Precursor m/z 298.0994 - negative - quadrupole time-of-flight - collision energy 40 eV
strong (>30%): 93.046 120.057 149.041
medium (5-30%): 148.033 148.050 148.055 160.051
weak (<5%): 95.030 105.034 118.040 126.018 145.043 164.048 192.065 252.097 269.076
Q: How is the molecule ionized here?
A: [M-H]-
Q: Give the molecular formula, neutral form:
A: C16H14FN3O2
Q: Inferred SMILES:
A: Cc1ccc(F)c2oc(C(=O)N3CCc4cn[nH]c4C3)cc12
